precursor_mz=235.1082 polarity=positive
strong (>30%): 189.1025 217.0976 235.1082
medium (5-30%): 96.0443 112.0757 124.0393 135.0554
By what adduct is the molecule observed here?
[M+H]+
MONOISOTOPIC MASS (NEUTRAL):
234.1004
Proposed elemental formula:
C12H14N2O3
What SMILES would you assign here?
O=C(O)C1CCN(C(=O)c2ccccn2)CC1
Instrument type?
Orbitrap ID-X
Energy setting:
NCE 20%
